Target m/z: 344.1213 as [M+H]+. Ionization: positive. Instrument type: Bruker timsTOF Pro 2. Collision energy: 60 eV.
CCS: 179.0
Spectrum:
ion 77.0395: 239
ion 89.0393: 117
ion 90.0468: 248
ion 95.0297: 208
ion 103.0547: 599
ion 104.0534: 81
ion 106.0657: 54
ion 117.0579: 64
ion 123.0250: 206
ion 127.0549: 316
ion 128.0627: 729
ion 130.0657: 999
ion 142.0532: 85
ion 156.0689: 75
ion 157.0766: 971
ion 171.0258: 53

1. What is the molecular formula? C18H15F2N3O2
2. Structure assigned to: 2-(difluoromethoxy)-N-{[4-(1H-pyrazol-1-yl)phenyl]methyl}benzamide
3. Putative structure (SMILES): O=C(NCc1ccc(-n2cccn2)cc1)c1ccccc1OC(F)F
